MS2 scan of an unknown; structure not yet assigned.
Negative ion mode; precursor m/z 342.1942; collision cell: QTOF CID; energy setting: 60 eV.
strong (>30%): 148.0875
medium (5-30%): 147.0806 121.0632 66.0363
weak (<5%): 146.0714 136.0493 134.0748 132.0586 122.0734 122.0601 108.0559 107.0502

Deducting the [M-H]- adduct from the precursor gives 342.1942 + 1.0073 = 343.2015 Da.
Formula: C18H25N5O2, +1.9 ppm, RDBE 9 (one of 29 candidates at 10 ppm).
With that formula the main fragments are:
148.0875 C8H10N3-, loss of C10H14N2O2
122.0734 C6H8N3-, loss of C12H16N2O2
108.0559 C5H6N3-, loss of C13H18N2O2
66.0363 C4H4N-, loss of C14H20N4O2
These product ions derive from Cc1cc(C(=O)NCC2CCC(c3nc(C4CC4)n[nH]3)O2)c(C)n1C, molecular formula C18H25N5O2.
